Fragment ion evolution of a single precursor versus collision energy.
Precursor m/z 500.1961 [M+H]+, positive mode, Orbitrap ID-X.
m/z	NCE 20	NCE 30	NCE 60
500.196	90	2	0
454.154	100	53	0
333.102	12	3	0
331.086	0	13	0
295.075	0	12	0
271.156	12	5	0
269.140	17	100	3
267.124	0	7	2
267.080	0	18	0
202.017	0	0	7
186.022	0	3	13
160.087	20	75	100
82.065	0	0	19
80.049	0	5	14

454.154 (C22H24N5O4S+) is most intense at low collision energy but is overtaken by 160.087 (C9H10N3+) at high collision energy.
fragments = 454.154 C22H24N5O4S+; 333.102 C15H17N4O3S+; 295.075 C13H15N2O4S+; 271.156 C15H19N4O+; 269.140 C15H17N4O+; 267.080 C12H15N2O3S+; 186.022 C7H8NO3S+; 160.087 C9H10N3+
formula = C24H29N5O5S
smiles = CCOC(=O)c1c(C)[nH]c(C)c1S(=O)(=O)N1CCC(C(=O)N2CCn3c2nc2ccccc23)CC1
